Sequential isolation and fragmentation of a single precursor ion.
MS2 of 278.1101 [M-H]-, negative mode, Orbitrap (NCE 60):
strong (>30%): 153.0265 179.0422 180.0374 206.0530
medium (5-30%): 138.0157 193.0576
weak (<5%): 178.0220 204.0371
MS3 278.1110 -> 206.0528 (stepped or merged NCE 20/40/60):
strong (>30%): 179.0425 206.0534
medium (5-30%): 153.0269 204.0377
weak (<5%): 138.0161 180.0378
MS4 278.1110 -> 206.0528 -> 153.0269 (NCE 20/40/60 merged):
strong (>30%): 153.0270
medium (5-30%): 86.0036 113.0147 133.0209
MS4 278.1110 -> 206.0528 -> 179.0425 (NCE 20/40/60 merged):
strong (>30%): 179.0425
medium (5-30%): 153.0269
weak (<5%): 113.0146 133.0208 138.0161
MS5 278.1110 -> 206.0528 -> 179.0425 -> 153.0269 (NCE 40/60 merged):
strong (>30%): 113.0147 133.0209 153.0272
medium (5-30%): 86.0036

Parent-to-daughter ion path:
C14H14F2N3O- -(C4H8O)-> C10H6F2N3- -(C3H3N)-> C7H3F2N2-
C14H14F2N3O- -(C4H8O)-> C10H6F2N3- -(CHN)-> C9H5F2N2- -(C2H2)-> C7H3F2N2-
FORMULA: C14H15F2N3O
SMILES: OC1CCC(Nc2cnc3cc(F)c(F)cc3n2)CC1
NAME: (1r,4r)-4-[(6,7-difluoroquinoxalin-2-yl)amino]cyclohexan-1-ol
